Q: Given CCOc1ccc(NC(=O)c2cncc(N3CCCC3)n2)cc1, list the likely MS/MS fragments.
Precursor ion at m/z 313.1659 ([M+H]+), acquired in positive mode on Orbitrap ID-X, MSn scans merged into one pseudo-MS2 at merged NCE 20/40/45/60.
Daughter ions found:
{52.0182 (10.0), 70.0648 (17.2) "C4H8N+", 79.0290 (4.9) "C4H3N2+", 94.0650 (11.4) "C6H8N+", 104.0493 (7.9) "C7H6N+", 106.0397 (7.1) "C5H4N3+", 109.0519 (5.3), 120.0555 (12.7) "C6H6N3+", 121.0633 (10.1) "C6H7N3+", 121.0758 (22.7), 131.0602 (20.0) "C8H7N2+", 148.0867 (76.9) "C8H10N3+", 149.0944 (10.4) "C8H11N3+", 166.0975 (9.5), 295.1557 (8.7) "C17H19N4O+", 313.1660 (100.0) "C17H21N4O2+"}
